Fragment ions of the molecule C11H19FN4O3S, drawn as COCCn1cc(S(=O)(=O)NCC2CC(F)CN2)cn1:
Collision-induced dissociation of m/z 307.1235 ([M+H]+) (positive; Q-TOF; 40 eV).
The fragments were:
Peak m/z	height
80.050	107
82.066	395
88.056	418
95.061	163
102.072	1000
127.087	241
130.991	146
189.033	423
CCS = 173.0
